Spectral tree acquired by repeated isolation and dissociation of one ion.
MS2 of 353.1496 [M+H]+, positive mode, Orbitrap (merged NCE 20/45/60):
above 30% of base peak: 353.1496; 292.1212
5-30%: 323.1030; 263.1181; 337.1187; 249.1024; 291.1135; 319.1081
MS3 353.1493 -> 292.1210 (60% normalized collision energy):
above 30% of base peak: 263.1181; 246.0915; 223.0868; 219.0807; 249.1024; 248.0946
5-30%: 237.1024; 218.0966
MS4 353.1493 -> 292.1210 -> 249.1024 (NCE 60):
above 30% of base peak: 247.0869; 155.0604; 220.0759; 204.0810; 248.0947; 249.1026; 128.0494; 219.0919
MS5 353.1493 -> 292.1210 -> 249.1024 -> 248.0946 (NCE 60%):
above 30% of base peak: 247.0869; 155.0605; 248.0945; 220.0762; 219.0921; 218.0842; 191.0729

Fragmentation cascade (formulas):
C20H21N2O4+ -(C2H5O2)-> C18H16N2O2+ -(C2H3O)-> C16H13N2O+ -(H)-> C16H12N2O+
Formula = C20H20N2O4
Class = Pyridines and derivatives / Phenylpyridines
Smiles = COc1cc(-c2cc(-c3cccc(O)c3)cnc2N)cc(OC)c1OC
